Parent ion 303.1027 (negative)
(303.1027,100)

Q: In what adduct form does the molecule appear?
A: [M-H]-
Q: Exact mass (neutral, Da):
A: 304.1099
Q: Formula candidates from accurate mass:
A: C20H16O3 (+0.1 ppm), C7H19Cl2FN8 (+2.0 ppm), C8H16F4N6S (+2.1 ppm), C14H22Cl2N2O (-3.1 ppm); 25 CHNOPSFCl formulas within 5 ppm
Q: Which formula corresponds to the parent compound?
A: C20H16O3
Q: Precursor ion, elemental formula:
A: C20H15O3-
Q: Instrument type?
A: Orbitrap ID-X
Q: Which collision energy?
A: 20% (normalized)
